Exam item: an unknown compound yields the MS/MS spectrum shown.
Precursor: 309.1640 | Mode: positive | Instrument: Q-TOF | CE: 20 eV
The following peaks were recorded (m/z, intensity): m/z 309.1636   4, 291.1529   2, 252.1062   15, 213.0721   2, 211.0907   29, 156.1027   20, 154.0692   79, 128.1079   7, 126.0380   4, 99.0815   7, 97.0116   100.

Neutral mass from [M+H]+: 309.1640 - 1.0073 = 308.1567 Da.
Searched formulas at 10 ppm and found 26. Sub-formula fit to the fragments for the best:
C9H24N8S2 +0.6 ppm, 83%
C16H24N2O2S +2.8 ppm, 99%
C11H25ClN6S +5.6 ppm, 85%
C9H21FN8OS +7.8 ppm, 99%
Parsimony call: C16H24N2O2S (+2.8 ppm, RDBE 6) beats C9H21FN8OS, which covers the fragments equally but needs more heteroatom kinds.
Explaining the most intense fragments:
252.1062 C13H18NO2S+, loss of C3H7N
211.0907 C10H15N2OS+, loss of C6H10O
156.1027 C8H14NO2+, loss of C8H11NS
154.0692 C8H12NS+, loss of C8H13NO2
128.1079 C7H14NO+, loss of C9H11NOS
99.0815 C6H11O+, loss of C10H14N2OS
97.0116 C5H5S+, loss of C11H20N2O2
Possible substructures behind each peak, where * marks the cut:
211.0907 *NCC(=O)N(Cc1ccsc1)C1CC1
156.1027 *C(=O)CNC(=O)CC(C)(C)C
154.0692 *N(Cc1ccsc1)C1CC1
128.1079 *CNC(=O)CC(C)(C)C
Best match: N-({cyclopropyl[(thiophen-3-yl)methyl]carbamoyl}methyl)-3,3-dimethylbutanamide (C16H24N2O2S), SMILES CC(C)(C)CC(=O)NCC(=O)N(Cc1ccsc1)C1CC1
